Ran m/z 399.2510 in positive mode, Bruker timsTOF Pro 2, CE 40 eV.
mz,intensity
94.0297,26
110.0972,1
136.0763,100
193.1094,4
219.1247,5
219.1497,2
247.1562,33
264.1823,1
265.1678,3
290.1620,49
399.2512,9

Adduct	[M+H]+
Formula	C21H30N6O2
Rdbe	10
Groups	amide; aniline nitrogen; piperidine; morpholine; pyrimidine
Smiles	CC(C)n1cccc1C(=O)NC1CCCN(c2cc(N3CCOCC3)ncn2)C1
